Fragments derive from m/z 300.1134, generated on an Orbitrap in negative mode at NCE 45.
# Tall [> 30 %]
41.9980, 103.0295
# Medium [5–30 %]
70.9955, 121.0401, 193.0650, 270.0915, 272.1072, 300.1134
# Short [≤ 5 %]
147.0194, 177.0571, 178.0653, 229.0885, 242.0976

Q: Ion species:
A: [M-H]-
Q: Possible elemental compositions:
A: C19H15N3O (-2.8 ppm), C8H17F2N5O5 (+3.0 ppm), C11H17ClFN7 (-3.7 ppm), C10H23NO7S (+3.8 ppm), C13H20ClN3O3 (+4.5 ppm); 17 CHNOPSFCl formulas within 5 ppm
Q: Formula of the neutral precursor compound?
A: C19H15N3O
Q: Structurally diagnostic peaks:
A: 41.9980 = cyanate
Q: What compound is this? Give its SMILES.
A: O=C(NN=Cc1ccc2c3c(cccc13)CC2)c1cccnc1
